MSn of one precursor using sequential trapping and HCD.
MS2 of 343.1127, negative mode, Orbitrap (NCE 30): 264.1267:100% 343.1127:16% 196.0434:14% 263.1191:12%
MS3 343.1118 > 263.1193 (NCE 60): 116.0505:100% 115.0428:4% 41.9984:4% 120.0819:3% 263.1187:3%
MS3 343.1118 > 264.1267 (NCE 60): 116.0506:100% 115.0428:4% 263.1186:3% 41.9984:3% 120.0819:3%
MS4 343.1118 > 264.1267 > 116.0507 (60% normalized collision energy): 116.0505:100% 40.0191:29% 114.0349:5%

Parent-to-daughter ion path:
C18H19N2O3S- -(CH4O2S)-> C17H15N2O-
C18H19N2O3S- -(CH3O2S)-> C17H16N2O- -(C9H10NO)-> C8H6N-
{"adduct": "[M-H]-", "formula": "C18H20N2O3S", "smiles": "N(C(=O)c1ccc2c(c1)CCN2S(C)(=O)=O)c1ccc(CC)cc1"}
